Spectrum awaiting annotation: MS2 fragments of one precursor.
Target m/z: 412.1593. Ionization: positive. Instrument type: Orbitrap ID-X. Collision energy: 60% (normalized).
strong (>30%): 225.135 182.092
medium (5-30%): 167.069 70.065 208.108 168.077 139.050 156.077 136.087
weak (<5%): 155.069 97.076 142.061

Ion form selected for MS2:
[M+H]+
If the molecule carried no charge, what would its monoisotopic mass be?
411.1518
Precursor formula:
C18H21F3N5O3+
Assigned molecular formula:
C18H20F3N5O3
Degrees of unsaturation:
10
Which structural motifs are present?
methoxy; aniline nitrogen; urea; benzene ring; piperazine; pyrimidine; trifluoromethyl
Molecular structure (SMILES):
COc1cc(N2CCN(C(=O)Nc3cccc(C(F)(F)F)c3)CC2)nc(OC)n1
